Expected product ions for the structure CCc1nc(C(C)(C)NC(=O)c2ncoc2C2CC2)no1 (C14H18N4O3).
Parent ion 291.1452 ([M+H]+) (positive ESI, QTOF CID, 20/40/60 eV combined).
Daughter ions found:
s (> 30 %): 136.040 [C7H6NO2+], 153.067 [C7H9N2O2+], 108.045 [C6H6NO+]
m (5–30 %): 193.098 [C10H13N2O2+], 139.087 [C7H11N2O+], 80.050 [C5H6N+], 291.146 [C14H19N4O3+], 83.061 [C4H7N2+]
w (≤ 5 %): 69.034 [C4H5O+]
Collision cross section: 167.6
